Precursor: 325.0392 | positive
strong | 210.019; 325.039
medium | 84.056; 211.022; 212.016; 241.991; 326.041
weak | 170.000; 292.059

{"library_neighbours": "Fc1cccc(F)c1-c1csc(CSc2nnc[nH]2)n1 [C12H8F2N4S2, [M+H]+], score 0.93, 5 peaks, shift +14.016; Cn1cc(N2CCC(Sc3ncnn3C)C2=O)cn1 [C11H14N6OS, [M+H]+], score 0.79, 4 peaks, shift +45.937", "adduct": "[M+H]+", "formula": "C13H10F2N4S2", "fragments": "241.991 C10H6F2NS2+; 210.019 C10H6F2NS+; 84.056 C3H6N3+", "smiles": "Cn1cnnc1SCc1nc(-c2c(F)cccc2F)cs1", "instrument": "Bruker timsTOF Pro 2", "collision_energy": "20 eV", "ccs": "164.8"}
